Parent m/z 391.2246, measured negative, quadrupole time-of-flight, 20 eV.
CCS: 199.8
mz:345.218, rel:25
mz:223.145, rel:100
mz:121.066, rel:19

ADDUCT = [M+HCOO]-
NEUTRAL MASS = 346.2256
FORMULA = C20H30N2O3
FRAGMENTS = 345.218 C20H29N2O3-; 223.145 C12H19N2O2-; 121.066 C8H9O-
SMILES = Cc1ccc(OCCC(=O)NC2(C(N)=O)CCC(C)(C)CC2)cc1C
